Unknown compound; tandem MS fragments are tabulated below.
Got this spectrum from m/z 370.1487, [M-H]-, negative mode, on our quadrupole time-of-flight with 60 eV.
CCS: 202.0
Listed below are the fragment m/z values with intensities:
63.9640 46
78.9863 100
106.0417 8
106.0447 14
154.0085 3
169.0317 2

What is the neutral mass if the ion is [M-H]-? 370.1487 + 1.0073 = 371.1560 Da.
Against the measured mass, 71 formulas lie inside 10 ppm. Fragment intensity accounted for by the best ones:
C21H25NO3S +1.2 ppm, 100%
C11H23F2N7O3S +2.3 ppm, 100%
C15H26N5O2PS +4.0 ppm, 100%
Result: C21H25NO3S (+1.2 ppm, RDBE 10). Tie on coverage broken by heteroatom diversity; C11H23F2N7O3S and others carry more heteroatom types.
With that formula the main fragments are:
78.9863 CH3O2S-, loss of C20H21NO
63.9640 O2S-, loss of C21H24NO
These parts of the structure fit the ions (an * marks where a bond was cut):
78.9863 *S(C)(=O)=O
Candidate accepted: Cc1ccc(C(=O)NC(C)c2ccc3c(c2)CCCC3)cc1S(C)(=O)=O, C21H25NO3S.
